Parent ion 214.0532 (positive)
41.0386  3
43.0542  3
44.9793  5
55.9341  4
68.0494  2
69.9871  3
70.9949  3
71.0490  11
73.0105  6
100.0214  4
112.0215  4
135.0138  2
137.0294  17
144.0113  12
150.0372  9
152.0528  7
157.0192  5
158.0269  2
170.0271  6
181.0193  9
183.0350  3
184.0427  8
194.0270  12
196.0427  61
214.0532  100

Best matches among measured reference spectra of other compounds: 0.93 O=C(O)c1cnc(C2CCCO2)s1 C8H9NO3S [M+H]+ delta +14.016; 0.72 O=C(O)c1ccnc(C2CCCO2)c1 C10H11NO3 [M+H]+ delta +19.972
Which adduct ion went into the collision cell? [M+H]+
Possible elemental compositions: C9H11NO3S (-0.2 ppm), C7H5F2N5O (-1.4 ppm), C10H4FN5 (+4.0 ppm); 6 CHNOPSFCl formulas within 5 ppm
Suggest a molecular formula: C9H11NO3S
MS2 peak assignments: 196.0427 C9H10NO2S+; 144.0113 C5H6NO2S+; 137.0294 C7H7NS+
Top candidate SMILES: Cc1nc(C2CCCO2)sc1C(=O)O
MS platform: Orbitrap ID-X
Which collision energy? merged NCE 20/30/45/60
